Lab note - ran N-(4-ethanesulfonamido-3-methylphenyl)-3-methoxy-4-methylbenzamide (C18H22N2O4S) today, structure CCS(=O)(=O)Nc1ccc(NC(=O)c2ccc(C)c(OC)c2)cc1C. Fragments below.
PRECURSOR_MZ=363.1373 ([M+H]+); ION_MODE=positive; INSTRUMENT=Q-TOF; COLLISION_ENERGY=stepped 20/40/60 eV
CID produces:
m/z 77.0384;3  91.0547;16  106.0418;4  121.0653;15  149.0607;100  269.1296;7  270.1362;5  363.1391;70
CCS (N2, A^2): 196.7
